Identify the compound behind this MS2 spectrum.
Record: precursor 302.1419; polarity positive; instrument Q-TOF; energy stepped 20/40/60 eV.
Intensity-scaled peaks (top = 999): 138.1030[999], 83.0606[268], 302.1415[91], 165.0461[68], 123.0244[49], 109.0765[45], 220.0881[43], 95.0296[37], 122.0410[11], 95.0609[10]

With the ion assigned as [M+H]+, the free molecule has mass 302.1419 - 1.0073 = 301.1346.
30 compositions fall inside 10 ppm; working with C15H16FN5O (+2.4 ppm; RDBE 10).
How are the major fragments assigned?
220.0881 C11H11FN3O+, loss of C4H6N2
165.0461 C8H6FN2O+, loss of C7H11N3
138.1030 C7H12N3+, loss of C8H5FN2O
109.0765 C6H9N2+, loss of C9H8FN3O
83.0606 C4H7N2+, loss of C11H10FN3O
Pieces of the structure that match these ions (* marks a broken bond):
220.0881 *CCNCc1nnc(-c2ccc(F)cc2)o1
165.0461 *c1nnc(-c2ccc(F)cc2)o1
138.1030 *CNCCn1cc(C)cn1
109.0765 *CCn1cc(C)cn1
Conclusion: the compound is Cc1cnn(CCNCc2nnc(-c3ccc(F)cc3)o2)c1, formula C15H16FN5O.
